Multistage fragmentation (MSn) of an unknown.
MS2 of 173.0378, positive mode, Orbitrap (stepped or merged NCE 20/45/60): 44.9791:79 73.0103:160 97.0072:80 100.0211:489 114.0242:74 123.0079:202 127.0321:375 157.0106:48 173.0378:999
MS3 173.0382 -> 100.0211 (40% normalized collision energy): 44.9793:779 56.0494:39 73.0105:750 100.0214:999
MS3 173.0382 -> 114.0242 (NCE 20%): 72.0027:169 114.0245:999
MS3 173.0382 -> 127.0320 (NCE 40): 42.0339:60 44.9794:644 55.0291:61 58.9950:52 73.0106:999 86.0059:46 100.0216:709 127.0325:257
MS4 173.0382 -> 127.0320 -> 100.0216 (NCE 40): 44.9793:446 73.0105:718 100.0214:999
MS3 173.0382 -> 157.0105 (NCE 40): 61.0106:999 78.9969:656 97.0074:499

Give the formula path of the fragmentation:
C6H9N2O2S+ -(C2H3NO2)-> C4H6NS+
C6H9N2O2S+ -(C2H3O2)-> C4H6N2S+
C6H9N2O2S+ -(CH2O2)-> C5H7N2S+ -(CHN)-> C4H6NS+
Question: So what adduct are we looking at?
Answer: [M+H]+
Question: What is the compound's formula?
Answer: C6H8N2O2S
Question: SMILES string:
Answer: Cc1csc(NCC(=O)O)n1
